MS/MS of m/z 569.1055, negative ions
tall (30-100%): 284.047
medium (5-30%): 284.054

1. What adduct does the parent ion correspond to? [2M-H]-
2. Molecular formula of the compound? C13H13ClFNO3
3. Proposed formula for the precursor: C26H25Cl2F2N2O6-
4. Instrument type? Bruker timsTOF Pro 2
5. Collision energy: 20 eV
6. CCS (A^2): 219.5
